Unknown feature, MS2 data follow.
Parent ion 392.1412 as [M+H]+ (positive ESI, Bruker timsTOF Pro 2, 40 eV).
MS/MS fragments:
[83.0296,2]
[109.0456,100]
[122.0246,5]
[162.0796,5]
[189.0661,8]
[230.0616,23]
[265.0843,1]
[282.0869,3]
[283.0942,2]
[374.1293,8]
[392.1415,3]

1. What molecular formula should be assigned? C22H18FN3O3
2. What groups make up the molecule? amide, lactam, benzene ring, pyridine, aryl fluoride
3. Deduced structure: O=C1CCc2cc(NC(=O)c3cccnc3OCc3ccccc3F)ccc2N1
